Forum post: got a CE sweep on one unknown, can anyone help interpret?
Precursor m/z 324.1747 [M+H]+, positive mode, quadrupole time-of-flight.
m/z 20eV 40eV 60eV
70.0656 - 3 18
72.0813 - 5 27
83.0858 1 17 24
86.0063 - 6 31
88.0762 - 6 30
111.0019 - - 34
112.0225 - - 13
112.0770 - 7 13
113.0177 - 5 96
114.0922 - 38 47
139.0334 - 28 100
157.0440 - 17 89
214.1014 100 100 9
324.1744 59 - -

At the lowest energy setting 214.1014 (C9H16N3OS+) is the base peak; at the highest, 139.0334 (C6H7N2S+) is.
Q: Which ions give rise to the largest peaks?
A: 214.1014 C9H16N3OS+; 157.0440 C6H9N2OS+; 139.0334 C6H7N2S+; 114.0922 C6H12NO+; 113.0177 C4H5N2S+; 112.0770 C6H10NO+; 111.0019 C4H3N2S+; 88.0762 C4H10NO+
Q: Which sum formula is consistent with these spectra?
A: C16H25N3O2S
Q: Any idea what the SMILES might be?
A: C1COC(CN(C(=O)CC2CCCC2)c2nccs2)CN1C
